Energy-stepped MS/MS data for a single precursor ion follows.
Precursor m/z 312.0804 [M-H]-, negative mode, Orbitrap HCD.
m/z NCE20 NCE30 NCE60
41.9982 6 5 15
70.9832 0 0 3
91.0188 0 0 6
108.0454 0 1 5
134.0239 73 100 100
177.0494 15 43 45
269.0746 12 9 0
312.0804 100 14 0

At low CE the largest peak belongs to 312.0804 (C16H14N3O2S-); by high CE, 134.0239 (C7H4NO2-) is largest.
1. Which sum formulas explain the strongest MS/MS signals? 269.0746 C15H13N2OS-, 177.0494 C9H9N2S-, 134.0239 C7H4NO2-, 41.9982 CNO-
2. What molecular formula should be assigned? C16H15N3O2S
3. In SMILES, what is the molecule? c1(C)cc(C)c2c(N)c(C(=O)Nc3cccc(O)c3)sc2n1
